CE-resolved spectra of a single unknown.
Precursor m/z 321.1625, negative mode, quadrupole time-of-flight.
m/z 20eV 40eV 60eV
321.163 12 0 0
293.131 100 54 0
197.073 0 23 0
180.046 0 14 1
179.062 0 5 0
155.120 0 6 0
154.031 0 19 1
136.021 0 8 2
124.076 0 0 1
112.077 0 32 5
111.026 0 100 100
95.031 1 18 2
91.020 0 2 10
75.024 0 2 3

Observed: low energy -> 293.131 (C15H18FN2O3-) base peak; high energy -> 111.026 (C6H4FO-) base peak.
Precursor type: [M-H]-. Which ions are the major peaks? 293.131 C15H18FN2O3-; 197.073 C9H10FN2O2-; 180.046 C9H7FNO2-; 154.031 C7H5FNO2-; 112.077 C6H10NO-; 111.026 C6H4FO-; 95.031 C6H4F-. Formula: C17H23FN2O3. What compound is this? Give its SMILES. CCOc1c(F)cccc1C(=O)NCCNC(=O)C1CCCC1.
